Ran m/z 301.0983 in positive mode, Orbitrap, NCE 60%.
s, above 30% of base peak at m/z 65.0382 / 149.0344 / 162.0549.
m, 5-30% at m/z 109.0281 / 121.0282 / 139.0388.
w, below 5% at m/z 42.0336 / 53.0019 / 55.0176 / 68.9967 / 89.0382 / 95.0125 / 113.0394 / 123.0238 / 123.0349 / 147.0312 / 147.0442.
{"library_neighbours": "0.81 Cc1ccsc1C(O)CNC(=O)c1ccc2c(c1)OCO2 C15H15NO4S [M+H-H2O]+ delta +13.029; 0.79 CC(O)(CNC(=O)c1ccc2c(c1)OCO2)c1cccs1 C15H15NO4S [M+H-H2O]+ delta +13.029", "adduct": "[M+H]+", "formula": "C16H13FN2O3", "precursor_ion": "C16H14FN2O3+", "rdbe": "11", "smiles": "CC(=NNC(=O)c1cccc(F)c1)c1ccc2c(c1)OCO2"}
